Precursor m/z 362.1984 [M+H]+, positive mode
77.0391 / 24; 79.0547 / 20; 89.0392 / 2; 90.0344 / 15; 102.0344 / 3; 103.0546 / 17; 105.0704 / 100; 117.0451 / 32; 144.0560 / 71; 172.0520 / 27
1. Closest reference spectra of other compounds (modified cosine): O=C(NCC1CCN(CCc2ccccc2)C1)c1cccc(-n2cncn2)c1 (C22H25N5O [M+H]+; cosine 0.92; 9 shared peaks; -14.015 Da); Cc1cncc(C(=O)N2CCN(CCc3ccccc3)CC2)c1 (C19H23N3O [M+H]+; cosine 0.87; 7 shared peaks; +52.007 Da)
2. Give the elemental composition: C21H23N5O
3. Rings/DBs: 13
4. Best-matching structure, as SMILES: Cc1ccccc1CN1CCN(C(=O)c2ccc(-c3ncn[nH]3)cc2)CC1
5. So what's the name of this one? 1-[(2-methylphenyl)methyl]-4-[4-(1H-1,2,4-triazol-5-yl)benzoyl]piperazine
6. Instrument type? Bruker timsTOF Pro 2
7. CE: 60 eV
8. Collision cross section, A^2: 197.7
